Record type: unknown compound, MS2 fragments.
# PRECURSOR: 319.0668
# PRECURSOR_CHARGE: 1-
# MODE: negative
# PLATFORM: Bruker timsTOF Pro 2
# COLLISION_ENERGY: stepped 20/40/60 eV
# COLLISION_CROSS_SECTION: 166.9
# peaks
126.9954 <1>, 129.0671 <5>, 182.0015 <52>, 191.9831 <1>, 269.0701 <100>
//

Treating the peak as [M-H]- leaves a neutral of 319.0668 + 1.0073 = 320.0741 Da.
Of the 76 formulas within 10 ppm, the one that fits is C13H15ClF2N2O3 (+0.5 ppm, RDBE 6).
Fragments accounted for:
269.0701 C12H14ClN2O3-, loss of CF2
182.0015 C8H5ClNO2-, loss of C5H9F2NO
129.0671 C5H9N2O2-, loss of C8H5ClF2O
Cleavage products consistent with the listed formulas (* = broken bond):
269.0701 *Oc1ccc(Cl)cc1CNC(=O)N1CCOCC1
182.0015 *Oc1ccc(Cl)cc1CNC(*)=O
129.0671 *NC(=O)N1CCOCC1
Everything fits O=C(NCc1cc(Cl)ccc1OC(F)F)N1CCOCC1, a C13H15ClF2N2O3 molecule.
